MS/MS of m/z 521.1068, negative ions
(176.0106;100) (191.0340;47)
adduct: [M+Cl]-
neutral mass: 486.1373
formula: C21H26O13
class: Coumarins and derivatives
np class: Shikimates and Phenylpropanoids / Coumarins / Simple coumarins
smiles: COc1cc2ccc(=O)oc2cc1OC1OC(COC2OCC(O)C(O)C2O)C(O)C(O)C1O
name: Fabiatrin
reported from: Atractylodes lancea
instrument: Orbitrap ID-X
collision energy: 60% (normalized)
